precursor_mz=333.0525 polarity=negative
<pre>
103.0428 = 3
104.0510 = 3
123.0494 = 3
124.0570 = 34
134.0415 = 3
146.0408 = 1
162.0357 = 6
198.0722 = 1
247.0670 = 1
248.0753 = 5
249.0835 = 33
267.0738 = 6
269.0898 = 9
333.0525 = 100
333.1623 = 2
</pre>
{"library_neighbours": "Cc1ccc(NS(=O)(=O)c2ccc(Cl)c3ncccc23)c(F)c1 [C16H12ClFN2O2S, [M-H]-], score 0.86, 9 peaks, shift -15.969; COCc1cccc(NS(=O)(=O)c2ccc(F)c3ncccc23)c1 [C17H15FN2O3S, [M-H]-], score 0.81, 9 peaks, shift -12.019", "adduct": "[M-H]-", "formula": "C16H12F2N2O2S", "smiles": "Cc1ccc(NS(=O)(=O)c2cnc3ccc(F)cc3c2)c(F)c1", "instrument": "Bruker timsTOF Pro 2", "collision_energy": "20/40/60 eV combined", "ccs": "172.9"}
